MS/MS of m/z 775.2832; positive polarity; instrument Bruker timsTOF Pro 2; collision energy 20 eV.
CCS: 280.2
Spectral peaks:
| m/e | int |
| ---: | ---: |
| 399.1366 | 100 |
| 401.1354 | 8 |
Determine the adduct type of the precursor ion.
[2M+Na]+
Neutral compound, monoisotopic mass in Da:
376.1466
Write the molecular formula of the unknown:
C19H22ClFN4O
Precursor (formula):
C38H44Cl2F2N8NaO2+
